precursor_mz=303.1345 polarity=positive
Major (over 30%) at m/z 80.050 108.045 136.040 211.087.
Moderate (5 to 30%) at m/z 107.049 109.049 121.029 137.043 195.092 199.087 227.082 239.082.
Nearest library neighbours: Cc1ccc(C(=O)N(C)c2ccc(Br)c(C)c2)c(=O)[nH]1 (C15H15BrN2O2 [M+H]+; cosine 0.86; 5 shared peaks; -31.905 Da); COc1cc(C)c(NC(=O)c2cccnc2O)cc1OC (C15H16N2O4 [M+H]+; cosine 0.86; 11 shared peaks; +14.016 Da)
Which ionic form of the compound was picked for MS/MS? [M+H]+
State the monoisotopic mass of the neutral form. 302.1267
Predicted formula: C16H18N2O4
Fragment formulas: 239.082 C14H11N2O2+, 227.082 C13H11N2O2+, 211.087 C13H11N2O+, 136.040 C7H6NO2+, 121.029 C7H5O2+, 108.045 C6H6NO+, 107.049 C7H7O+, 80.050 C5H6N+
Rings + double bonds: 9
Functional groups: amide, methoxy, benzene ring, pyridine
Propose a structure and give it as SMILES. COc1cc(C)c(NC(=O)c2ccc(C)[nH]c2=O)cc1OC
Instrument: Bruker timsTOF Pro 2
Which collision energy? 60 eV
Collision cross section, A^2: 173.4
